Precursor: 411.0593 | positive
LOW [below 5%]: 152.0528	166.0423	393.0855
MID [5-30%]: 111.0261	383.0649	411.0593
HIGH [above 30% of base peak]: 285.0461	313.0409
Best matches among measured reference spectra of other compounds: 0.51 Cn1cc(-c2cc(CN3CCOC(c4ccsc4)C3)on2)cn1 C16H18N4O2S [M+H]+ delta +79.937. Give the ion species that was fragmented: [M+H]+. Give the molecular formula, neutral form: C18H19ClN2O3S2. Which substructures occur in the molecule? lactam; sulfone; tertiary amine; benzene ring; piperazine; thiophene; aryl chloride. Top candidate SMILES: O=C1CN(CCc2cccs2)C2CS(=O)(=O)CC2N1c1ccc(Cl)cc1. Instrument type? Orbitrap ID-X. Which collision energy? 20% (normalized).
